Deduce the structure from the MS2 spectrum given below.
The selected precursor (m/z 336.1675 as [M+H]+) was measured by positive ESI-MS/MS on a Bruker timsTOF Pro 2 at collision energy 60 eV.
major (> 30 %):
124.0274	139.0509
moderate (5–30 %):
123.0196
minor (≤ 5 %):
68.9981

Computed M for [M+H]+: 336.1675 - 1.0073 = 335.1602
Mass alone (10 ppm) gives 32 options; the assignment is C15H21N5O4, error +2.6 ppm, RDBE 8.
Subformula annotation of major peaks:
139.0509 C6H7N2O2+, loss of C9H15N3O2
123.0196 C5H3N2O2+, loss of C10H19N3O2
Interpreted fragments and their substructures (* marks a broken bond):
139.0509 *C(=O)c1cnn(C)c1OC
Identified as CCn1cc(OC2COCC2NC(=O)c2cnn(C)c2OC)cn1 (molecular formula C15H21N5O4).
Note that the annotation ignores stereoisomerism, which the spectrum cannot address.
